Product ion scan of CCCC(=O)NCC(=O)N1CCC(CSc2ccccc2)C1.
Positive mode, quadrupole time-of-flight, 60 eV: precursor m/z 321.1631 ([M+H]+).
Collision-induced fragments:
m/z | Intensity
---: | ---:
82.065 | 12
84.081 | 100
91.055 | 10
109.010 | 5
115.054 | 4
116.062 | 6
123.027 | 47
129.070 | 20
130.076 | 13
134.019 | 4
135.026 | 42
144.093 | 9
149.043 | 16
163.059 | 4
177.073 | 19
194.101 | 45
CCS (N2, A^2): 174.0
